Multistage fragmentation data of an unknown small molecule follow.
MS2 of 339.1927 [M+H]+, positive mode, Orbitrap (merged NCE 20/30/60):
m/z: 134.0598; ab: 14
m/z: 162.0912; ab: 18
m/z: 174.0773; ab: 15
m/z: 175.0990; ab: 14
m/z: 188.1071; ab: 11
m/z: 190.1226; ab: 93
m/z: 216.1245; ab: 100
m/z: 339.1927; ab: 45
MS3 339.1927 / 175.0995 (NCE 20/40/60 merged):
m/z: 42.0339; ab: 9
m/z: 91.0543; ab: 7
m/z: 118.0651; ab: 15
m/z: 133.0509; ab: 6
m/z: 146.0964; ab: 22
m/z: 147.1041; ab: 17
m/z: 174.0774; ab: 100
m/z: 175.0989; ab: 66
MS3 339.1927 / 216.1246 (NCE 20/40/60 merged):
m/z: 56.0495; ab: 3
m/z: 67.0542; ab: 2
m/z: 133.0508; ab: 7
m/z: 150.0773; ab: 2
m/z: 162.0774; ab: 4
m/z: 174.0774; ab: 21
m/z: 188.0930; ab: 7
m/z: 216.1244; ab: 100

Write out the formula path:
C18H23N6O+, minus C7H10N5 gives C11H13NO+
C18H23N6O+, minus C7H9NO gives C11H14N5+
- MolecularFormula: C18H22N6O
- What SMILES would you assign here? COc1cccc(N2CCCC(Nc3ncnc4c3cnn4C)C2)c1
